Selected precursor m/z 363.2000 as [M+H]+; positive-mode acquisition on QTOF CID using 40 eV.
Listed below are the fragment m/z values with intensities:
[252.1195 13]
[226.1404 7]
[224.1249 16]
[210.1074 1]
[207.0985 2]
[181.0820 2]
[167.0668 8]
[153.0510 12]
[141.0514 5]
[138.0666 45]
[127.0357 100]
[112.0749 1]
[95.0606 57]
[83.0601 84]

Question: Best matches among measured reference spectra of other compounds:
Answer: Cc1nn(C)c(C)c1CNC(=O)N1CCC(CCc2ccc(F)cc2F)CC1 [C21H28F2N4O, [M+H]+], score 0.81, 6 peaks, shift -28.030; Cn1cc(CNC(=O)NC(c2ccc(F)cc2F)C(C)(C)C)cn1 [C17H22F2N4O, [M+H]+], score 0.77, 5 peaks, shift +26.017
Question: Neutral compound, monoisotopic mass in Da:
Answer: 362.1918
Question: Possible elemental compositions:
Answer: C19H24F2N4O (+2.5 ppm), C9H25F3N10S (-2.5 ppm), C18H29ClF2N2O (-2.6 ppm), C12H29F2N4O4P (+9.0 ppm); 47 CHNOPSFCl formulas within 10 ppm
Question: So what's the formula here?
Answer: C19H24F2N4O
Question: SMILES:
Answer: n1(C)cc(CNC(=O)N2CCC(CCc3ccc(F)cc3F)CC2)cn1
